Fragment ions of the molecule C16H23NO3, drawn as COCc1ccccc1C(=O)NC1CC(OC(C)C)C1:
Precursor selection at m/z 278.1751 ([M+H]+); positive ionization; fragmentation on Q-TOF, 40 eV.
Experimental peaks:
strong (>30%): 91.0545 [C7H7+] 116.0501 [C8H6N+] 119.0493 [C8H7O+] 134.0598 [C8H8NO+] 149.0604 [C9H9O2+]
medium (5-30%): 103.0542 [C8H7+] 118.0410 [C8H6O+] 141.0703 143.0731 [C10H9N+] 146.0593 [C9H8NO+] 156.0833 168.0807 [C12H10N+] 186.0892
weak (<5%): 128.0472
Ion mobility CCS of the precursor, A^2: 165.1
